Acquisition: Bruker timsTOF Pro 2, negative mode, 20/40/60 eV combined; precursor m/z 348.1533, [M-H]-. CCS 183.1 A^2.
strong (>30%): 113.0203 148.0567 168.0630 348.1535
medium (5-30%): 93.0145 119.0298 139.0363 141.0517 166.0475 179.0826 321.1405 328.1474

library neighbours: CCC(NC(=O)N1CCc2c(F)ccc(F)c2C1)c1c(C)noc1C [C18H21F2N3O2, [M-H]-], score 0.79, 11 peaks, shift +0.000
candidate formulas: C18H21F2N3O2 (+1.1 ppm), C12H27Cl2F2N5 (-1.7 ppm), C12H23N5O7 (+2.4 ppm), C8H22F3N9OS (-4.1 ppm), C10H20FN9O4 (-4.7 ppm); 52 CHNOPSFCl formulas within 10 ppm
formula: C18H21F2N3O2
fragments: 328.1474 C18H19FN3O2-, 179.0826 C9H11N2O2-, 168.0630 C9H8F2N-, 148.0567 C9H7FN-, 141.0517 C8H7F2-, 139.0363 C8H5F2-, 113.0203 C6H3F2-, 93.0145 C6H2F-
neutral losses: FH (hydrogen fluoride) to 328.1474
smiles: Cc1noc(C)c1CC(C)NC(=O)N1CCc2c(F)ccc(F)c2C1
